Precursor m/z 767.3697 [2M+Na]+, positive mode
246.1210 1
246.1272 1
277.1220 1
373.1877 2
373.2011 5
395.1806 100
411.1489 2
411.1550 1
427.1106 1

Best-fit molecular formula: C18H24N6O3. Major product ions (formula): 395.1806 C18H24N6NaO3+. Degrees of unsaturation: 10. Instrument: Bruker timsTOF Pro 2. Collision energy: stepped 20/40/60 eV. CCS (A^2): 278.8.
